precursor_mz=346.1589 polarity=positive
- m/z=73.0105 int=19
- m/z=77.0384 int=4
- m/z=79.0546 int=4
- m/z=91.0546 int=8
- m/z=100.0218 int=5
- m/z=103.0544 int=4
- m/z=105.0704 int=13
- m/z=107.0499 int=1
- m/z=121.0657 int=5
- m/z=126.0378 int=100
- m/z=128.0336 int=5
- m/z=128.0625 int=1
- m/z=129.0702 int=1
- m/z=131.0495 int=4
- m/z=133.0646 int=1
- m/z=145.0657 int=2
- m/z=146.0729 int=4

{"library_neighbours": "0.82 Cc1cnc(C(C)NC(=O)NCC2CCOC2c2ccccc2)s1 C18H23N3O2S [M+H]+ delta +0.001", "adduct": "[M+H]+", "candidate_formulas": "C18H20F5N (+0.1 ppm), C11H23N9S2 (-0.5 ppm), C18H23N3O2S (+1.5 ppm), C14H23N3O7 (-5.7 ppm); 58 CHNOPSFCl formulas within 10 ppm", "formula": "C18H23N3O2S", "precursor_ion": "C18H24N3O2S+", "fragments": "126.0378 C6H8NS+; 105.0704 C8H9+; 91.0546 C7H7+", "diagnostic_ions": "77.0384 = phenyl", "rdbe": "9", "groups": "methoxy; urea; benzene ring; thiazole", "smiles": "COc1ccccc1C1(CNC(=O)NC(C)c2nc(C)cs2)CC1", "name": "3-{[1-(2-methoxyphenyl)cyclopropyl]methyl}-1-[1-(4-methyl-1,3-thiazol-2-yl)ethyl]urea", "instrument": "Bruker timsTOF Pro 2", "collision_energy": "60 eV", "ccs": "177.9"}
